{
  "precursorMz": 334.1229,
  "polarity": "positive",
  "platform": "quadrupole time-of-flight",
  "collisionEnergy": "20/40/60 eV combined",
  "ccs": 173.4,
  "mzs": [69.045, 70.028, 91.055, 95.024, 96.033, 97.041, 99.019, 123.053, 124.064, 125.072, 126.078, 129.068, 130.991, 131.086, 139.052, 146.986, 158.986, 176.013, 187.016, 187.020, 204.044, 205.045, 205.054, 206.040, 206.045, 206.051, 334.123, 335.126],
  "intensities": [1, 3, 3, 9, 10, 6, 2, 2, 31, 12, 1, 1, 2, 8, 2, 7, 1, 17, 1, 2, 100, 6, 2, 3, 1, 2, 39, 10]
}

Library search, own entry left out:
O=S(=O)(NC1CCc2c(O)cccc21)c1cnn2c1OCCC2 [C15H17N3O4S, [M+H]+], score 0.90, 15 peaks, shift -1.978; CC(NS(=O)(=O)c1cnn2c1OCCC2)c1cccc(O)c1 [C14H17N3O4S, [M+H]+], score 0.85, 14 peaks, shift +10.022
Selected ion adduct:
[M+H]+
Neutral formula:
C16H19N3O3S
Elemental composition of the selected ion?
C16H20N3O3S+
Propose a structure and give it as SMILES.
O=S(=O)(NC1CCCc2ccccc21)c1cnn2c1OCCC2
